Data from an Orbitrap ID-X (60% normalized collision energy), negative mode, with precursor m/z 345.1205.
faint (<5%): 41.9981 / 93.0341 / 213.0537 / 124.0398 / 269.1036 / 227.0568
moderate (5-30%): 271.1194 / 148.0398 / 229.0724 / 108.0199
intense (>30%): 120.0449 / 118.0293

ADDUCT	[M+HCOO]-
FORMULA	C15H16N4O3
GROUPS	amide; lactam; benzene ring; pyrazole
SMILES	C(=O)(Nc1cnn(C(C)C)c1)c1ccc2c(c1)NC(=O)CO2
